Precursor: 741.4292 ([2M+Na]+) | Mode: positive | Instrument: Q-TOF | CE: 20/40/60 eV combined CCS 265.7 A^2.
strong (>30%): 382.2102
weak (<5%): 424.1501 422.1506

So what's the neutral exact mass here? 359.2209. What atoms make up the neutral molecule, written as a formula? C20H29N3O3.
